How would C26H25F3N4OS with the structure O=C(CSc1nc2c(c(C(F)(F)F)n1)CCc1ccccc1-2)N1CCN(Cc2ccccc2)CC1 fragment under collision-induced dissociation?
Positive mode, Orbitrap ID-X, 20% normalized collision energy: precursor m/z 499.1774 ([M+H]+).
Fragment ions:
91.0544 60
177.1390 999
283.0519 41
295.0520 112
323.0469 699
499.1785 683
